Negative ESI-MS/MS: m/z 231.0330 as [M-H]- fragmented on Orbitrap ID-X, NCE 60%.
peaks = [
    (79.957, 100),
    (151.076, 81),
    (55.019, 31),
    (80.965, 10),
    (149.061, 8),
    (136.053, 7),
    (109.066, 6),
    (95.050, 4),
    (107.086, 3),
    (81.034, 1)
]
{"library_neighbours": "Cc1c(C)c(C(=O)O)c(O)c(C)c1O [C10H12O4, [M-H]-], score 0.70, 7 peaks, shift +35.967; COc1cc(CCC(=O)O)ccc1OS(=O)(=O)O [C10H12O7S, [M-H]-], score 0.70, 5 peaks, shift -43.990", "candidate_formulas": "C11H9N2O2P (+0.5 ppm), C9H12O5S (-1.2 ppm), C5H8F4N4S (-1.3 ppm), C6H10F2O7 (+3.5 ppm), C10H13FOS2 (+4.7 ppm); 11 CHNOPSFCl formulas within 5 ppm", "formula": "C9H12O5S", "fragments": "151.076 C9H11O2-; 149.061 C9H9O2-; 136.053 C8H8O2-; 109.066 C7H9O-; 80.965 HO3S-; 79.957 O3S-", "diagnostic_ions": "79.957 = SO3 radical anion", "smiles": "Cc1cc(OS(=O)(=O)O)c(C)c(O)c1C"}
